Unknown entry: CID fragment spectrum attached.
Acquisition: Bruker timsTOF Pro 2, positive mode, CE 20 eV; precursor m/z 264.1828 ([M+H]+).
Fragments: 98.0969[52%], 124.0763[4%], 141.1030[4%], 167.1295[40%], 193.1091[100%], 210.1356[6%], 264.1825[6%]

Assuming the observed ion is [M+H]+, M is 264.1828 - 1.0073 = 263.1755 Da.
7 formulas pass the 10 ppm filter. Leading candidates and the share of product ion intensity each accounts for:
C11H26N3O2P -2.8 ppm, 98%
C13H21N5O +3.5 ppm, 100%
C12H26ClN3O -3.5 ppm, 76%
C13H29NS2 +5.2 ppm, 76%
C12H25NO5 +8.6 ppm, 76%
With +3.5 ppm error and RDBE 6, C13H21N5O fits the fragments better than the alternatives.
Main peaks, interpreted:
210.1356 C9H16N5O+, loss of C4H6
193.1091 C9H13N4O+, loss of C4H9N
167.1295 C8H15N4+, loss of C5H7NO
141.1030 C7H13N2O+, loss of C6H9N3
98.0969 C6H12N+, loss of C7H10N4O
Bond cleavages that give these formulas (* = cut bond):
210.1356 *NC(=O)N1CCC(Cn2cncn2)CC1
193.1091 *C(=O)N1CCC(Cn2cncn2)CC1
167.1295 *N1CCC(Cn2cncn2)CC1
98.0969 *CC1CCN(*)CC1
These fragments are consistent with N-(but-3-en-2-yl)-4-[(1H-1,2,4-triazol-1-yl)methyl]piperidine-1-carboxamide, C13H21N5O (C=CC(C)NC(=O)N1CCC(Cn2cncn2)CC1).
